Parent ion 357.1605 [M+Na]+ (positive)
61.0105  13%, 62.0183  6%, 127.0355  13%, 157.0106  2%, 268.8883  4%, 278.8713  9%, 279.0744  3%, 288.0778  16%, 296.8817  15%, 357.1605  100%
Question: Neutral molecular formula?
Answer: C18H26N2O2S
Question: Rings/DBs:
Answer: 7
Question: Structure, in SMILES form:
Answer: CCCCN(CCCC)C(=O)CCn1c(=O)sc2ccccc21
Question: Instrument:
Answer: Orbitrap ID-X
Question: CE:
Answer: NCE 20/45/60 merged
